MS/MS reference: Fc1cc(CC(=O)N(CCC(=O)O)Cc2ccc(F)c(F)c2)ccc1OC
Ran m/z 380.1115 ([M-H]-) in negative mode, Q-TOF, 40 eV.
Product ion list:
mz,intensity,formula
93.0154,3,
113.0208,100,C6H3F2-
124.0331,49,C7H5FO-
142.0475,15,C7H6F2N-
154.0484,2,
196.0586,4,
214.0689,60,C10H10F2NO2-
CCS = 190.6
